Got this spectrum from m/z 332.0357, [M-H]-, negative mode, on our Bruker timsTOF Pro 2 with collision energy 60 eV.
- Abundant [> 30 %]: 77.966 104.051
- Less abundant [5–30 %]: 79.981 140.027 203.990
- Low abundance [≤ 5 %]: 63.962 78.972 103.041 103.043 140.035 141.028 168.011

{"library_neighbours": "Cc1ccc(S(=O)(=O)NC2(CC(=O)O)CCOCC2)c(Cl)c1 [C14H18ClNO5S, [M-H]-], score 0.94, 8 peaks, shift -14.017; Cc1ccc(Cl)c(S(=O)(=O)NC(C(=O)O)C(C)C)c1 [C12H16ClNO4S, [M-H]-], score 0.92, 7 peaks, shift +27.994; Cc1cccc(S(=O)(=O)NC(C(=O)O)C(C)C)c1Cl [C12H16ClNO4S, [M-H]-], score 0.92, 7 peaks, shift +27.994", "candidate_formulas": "C13H16ClNO5S (-2.4 ppm), C10H10F2N5O4P (-2.6 ppm), C9H18Cl2N3O4P (+5.3 ppm), C9H12ClN7O3S (+5.7 ppm); 90 CHNOPSFCl formulas within 10 ppm", "formula": "C13H16ClNO5S", "precursor_ion": "C13H15ClNO5S-", "smiles": "Cc1ccc(Cl)c(S(=O)(=O)NC2(CC(=O)O)CCOC2)c1"}
